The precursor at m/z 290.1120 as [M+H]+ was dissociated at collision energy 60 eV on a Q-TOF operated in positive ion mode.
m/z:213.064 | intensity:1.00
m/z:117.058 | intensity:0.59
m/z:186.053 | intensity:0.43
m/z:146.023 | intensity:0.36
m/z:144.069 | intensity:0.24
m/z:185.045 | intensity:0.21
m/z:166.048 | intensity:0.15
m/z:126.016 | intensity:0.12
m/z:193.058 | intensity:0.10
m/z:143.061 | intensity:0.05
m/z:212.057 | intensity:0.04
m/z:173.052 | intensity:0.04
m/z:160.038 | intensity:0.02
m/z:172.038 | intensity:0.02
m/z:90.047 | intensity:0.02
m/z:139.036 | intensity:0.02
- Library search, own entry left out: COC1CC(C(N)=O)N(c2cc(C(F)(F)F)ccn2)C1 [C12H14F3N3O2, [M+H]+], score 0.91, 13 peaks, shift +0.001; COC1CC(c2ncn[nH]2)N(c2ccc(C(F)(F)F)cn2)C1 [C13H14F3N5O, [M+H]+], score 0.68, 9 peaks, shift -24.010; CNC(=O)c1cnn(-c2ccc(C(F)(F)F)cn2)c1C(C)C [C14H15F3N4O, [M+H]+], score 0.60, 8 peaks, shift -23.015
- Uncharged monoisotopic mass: 289.1038
- Empirical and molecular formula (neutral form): C12H14F3N3O2
- Formula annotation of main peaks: 213.064 C10H8F3N2+; 186.053 C9H7F3N+; 185.045 C9H6F3N+; 143.061 C9H7N2+
- What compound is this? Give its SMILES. COC1CC(C(N)=O)N(c2ccc(C(F)(F)F)cn2)C1
